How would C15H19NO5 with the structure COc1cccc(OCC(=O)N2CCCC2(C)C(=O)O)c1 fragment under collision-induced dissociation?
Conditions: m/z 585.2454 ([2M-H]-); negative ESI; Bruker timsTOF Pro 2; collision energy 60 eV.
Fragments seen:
92.028 (68, C6H4O-), 108.022 (254, C6H4O2-), 123.045 (999, C7H7O2-), 128.072 (55, C6H10NO2-), 148.017 (44), 163.041 (32, C9H7O3-), 292.117 (24, C15H18NO5-)
